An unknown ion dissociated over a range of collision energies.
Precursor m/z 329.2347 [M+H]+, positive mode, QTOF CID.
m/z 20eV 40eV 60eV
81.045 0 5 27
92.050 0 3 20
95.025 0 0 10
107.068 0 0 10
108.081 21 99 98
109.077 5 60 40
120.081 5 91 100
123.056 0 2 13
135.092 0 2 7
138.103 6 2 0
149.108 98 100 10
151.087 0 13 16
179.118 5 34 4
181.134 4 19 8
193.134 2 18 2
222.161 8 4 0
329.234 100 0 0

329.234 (C19H29N4O+) is most intense at low collision energy but is overtaken by 120.081 (C8H10N+) at high collision energy.
{"fragments": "193.134 C11H17N2O+, 181.134 C10H17N2O+, 179.118 C10H15N2O+, 151.087 C8H11N2O+, 149.108 C9H13N2+, 123.056 C6H7N2O+, 120.081 C8H10N+, 109.077 C6H9N2+", "formula": "C19H28N4O", "smiles": "CCn1nccc1C1OCCCC1CNCCc1ccc(C)cn1"}
